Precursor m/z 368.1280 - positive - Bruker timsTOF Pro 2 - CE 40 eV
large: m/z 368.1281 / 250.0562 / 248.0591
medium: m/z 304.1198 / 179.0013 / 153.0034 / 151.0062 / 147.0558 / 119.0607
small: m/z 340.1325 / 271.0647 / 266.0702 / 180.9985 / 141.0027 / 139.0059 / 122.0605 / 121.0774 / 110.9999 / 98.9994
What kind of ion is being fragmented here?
[M+H]+
Computed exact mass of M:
367.1200
What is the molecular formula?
C19H18ClN5O
Functional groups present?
amide; benzene ring; pyridine; aryl chloride
Output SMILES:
CCCc1nc(C(=O)N2CCc3cnccc32)nn1-c1ccccc1Cl
